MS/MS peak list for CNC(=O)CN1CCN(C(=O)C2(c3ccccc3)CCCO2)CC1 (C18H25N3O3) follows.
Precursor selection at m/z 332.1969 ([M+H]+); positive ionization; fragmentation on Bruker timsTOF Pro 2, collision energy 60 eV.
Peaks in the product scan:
77.039 28
105.034 100
147.081 14
Collision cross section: 181.4
